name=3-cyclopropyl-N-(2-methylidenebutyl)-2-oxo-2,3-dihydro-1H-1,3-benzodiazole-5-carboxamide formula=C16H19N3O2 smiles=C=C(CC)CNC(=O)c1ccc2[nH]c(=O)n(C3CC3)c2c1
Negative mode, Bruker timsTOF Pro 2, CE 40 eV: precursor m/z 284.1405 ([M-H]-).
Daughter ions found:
{"mass": [144.033, 172.064, 243.101, 132.033, 256.110, 131.025],
 "i": [999, 597, 299, 287, 248, 207],
 "assignment": ["C8H4N2O-", "C10H8N2O-", "C13H13N3O2-", "C7H4N2O-", "C14H14N3O2-", "C7H3N2O-"]}
